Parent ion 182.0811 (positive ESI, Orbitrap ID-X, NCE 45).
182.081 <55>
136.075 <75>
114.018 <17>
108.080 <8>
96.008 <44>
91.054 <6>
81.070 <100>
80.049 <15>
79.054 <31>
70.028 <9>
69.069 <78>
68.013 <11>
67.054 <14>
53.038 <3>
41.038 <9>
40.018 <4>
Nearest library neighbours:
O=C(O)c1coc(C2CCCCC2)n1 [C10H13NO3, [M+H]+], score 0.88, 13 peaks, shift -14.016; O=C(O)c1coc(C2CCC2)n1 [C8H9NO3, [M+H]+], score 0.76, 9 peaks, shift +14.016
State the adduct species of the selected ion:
[M+H]+
Molecular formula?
C9H11NO3
Label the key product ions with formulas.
136.075 C8H10NO+; 96.008 C4H2NO2+; 69.069 C5H9+
Report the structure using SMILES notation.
O=C(O)c1coc(C2CCCC2)n1
